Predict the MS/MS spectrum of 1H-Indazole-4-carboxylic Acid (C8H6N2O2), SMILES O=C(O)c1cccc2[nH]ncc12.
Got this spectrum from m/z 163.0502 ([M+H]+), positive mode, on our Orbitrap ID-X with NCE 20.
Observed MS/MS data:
<peaks>
[163.0501,100.0] <C8H7N2O2+>
[119.0601,25.2] <C7H7N2+>
[145.0395,5.5] <C8H5N2O+>
[92.0492,4.5]
</peaks>
